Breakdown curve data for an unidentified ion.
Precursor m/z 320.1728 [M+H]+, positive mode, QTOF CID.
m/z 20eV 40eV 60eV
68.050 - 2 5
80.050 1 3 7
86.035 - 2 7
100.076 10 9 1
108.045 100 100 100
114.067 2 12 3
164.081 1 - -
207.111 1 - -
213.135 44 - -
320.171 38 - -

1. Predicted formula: C15H21N5O3
2. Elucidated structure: CCn1c(C2CC(OC)CN2C(=O)c2cc[nH]c2C)n[nH]c1=O
